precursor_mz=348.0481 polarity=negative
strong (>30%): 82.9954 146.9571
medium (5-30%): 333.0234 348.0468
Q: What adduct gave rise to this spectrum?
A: [M-H]-
Q: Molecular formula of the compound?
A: C15H15N3O3S2
Q: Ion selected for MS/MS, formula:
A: C15H14N3O3S2-
Q: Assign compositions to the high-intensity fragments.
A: 333.0234 C14H11N3O3S2-
Q: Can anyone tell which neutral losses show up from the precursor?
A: CH3 (a methyl radical) to 333.0234
Q: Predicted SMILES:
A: Cc1c(NS(=O)(=O)c2cccs2)c(=O)n(-c2ccccc2)n1C
Q: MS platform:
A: Orbitrap ID-X
Q: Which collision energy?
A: stepped or merged NCE 20/30/60
